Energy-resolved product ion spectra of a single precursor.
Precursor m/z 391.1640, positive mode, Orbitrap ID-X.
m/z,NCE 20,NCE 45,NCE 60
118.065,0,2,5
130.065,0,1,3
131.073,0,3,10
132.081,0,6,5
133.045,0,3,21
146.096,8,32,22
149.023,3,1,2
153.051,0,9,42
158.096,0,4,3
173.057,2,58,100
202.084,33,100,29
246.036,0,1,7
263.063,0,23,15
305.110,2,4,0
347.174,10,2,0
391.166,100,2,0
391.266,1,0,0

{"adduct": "[M+H]+", "formula": "C21H21F3N2O2", "smiles": "O=C1Nc2ccccc2C2(CCN(CCc3ccc(C(F)(F)F)cc3)CC2)O1"}
